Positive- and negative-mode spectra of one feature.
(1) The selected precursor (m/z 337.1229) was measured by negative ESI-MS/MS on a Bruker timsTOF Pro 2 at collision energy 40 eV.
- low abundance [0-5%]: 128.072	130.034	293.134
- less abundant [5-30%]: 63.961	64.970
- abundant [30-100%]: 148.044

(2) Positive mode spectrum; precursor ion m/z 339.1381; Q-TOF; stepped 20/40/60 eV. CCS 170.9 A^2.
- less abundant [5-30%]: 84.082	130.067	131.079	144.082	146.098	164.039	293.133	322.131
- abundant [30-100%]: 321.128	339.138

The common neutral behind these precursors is 338.1302 from 337.1229 as [M-H]-; 338.1308 from 339.1381 as [M+H]+.
{"formula": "C16H22N2O4S", "fragments": "from the [M-H]- precursor, 148.044 C5H10NO2S-; 64.970 HO2S-; 63.961 O2S-", "smiles": "CC1CN(S(=O)(=O)N2CCCC(C(=O)O)C2)Cc2ccccc21"}
